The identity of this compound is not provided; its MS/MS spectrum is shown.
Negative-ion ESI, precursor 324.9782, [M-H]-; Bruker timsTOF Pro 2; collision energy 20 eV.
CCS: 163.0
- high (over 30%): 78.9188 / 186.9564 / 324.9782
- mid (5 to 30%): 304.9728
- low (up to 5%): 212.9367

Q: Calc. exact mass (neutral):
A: 325.9866
Q: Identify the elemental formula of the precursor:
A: C13H8BrF2N2O-
Q: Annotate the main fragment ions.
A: 304.9728 C13H7BrFN2O-; 186.9564 C7H5BrF-; 78.9188 Br-
Q: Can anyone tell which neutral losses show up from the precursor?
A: FH (hydrogen fluoride) to 304.9728
Q: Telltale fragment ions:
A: 78.9188 = bromide
Q: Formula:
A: C13H9BrF2N2O
Q: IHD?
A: 9
Q: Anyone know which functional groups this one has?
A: amide, benzene ring, pyridine, aryl fluoride, aryl bromide
Q: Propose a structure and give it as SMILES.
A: O=C(Cc1ccc(Br)c(F)c1)Nc1ccncc1F
